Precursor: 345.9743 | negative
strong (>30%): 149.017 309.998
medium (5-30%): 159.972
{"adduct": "[M+Cl]-", "formula": "C13H11Cl2N3S", "fragments": "309.998 C13H10Cl2N3S-, 159.972 C6H4Cl2N-, 149.017 C7H5N2S-", "groups": "aniline nitrogen; thiol; benzene ring; pyridine; aryl chloride", "smiles": "c1(Cl)cc(NC(S)=NCc2cccnc2)ccc1Cl", "instrument": "Orbitrap ID-X", "collision_energy": "NCE 20%"}
